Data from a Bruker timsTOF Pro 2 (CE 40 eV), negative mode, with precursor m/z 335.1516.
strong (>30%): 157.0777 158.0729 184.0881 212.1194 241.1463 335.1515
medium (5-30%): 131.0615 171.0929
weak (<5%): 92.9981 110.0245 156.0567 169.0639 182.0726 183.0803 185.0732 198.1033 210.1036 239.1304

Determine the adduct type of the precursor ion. [M-H]-. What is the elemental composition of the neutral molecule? C19H20N4O2. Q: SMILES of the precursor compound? C1CC(Nc2ncnc3ccc(C)cc23)CCN1C(=O)c1ccco1. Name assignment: N-[1-(furan-2-carbonyl)piperidin-4-yl]-6-methylquinazolin-4-amine.
